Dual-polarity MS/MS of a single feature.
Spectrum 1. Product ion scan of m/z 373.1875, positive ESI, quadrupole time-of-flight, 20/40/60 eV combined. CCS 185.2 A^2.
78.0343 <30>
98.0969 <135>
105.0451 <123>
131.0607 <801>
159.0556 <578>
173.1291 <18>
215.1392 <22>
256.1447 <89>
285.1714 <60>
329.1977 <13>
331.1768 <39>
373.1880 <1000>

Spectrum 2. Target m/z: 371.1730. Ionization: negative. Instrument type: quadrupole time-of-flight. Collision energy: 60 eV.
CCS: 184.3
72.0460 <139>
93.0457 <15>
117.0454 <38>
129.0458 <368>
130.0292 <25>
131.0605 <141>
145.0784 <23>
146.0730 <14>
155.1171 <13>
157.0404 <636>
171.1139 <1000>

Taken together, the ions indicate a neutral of 372.1802 from 373.1875 as [M+H]+; 372.1803 from 371.1730 as [M-H]-.
Question: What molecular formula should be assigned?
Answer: C19H24N4O4
Question: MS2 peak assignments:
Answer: from the [M+H]+ precursor, 285.1714 C16H21N4O+; 256.1447 C15H18N3O+; 159.0556 C9H7N2O+; 131.0607 C8H7N2+; 98.0969 C6H12N+
Question: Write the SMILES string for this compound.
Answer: C1(N(CC(=O)O)C(C)=O)CCCN(C(=O)Cc2cn3ccccc3n2)CC1
Question: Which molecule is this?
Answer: 2-{N-[1-(2-{imidazo[1,2-a]pyridin-2-yl}acetyl)azepan-4-yl]acetamido}acetic acid
